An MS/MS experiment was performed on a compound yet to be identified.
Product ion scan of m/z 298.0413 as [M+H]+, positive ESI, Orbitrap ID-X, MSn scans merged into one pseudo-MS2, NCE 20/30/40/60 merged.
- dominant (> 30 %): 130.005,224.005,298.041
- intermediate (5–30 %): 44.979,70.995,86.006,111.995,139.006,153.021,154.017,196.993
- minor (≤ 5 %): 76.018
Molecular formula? C12H12ClN3O2S
Predicted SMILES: CCOC(=O)Cc1csc(Nc2ccc(Cl)cn2)n1
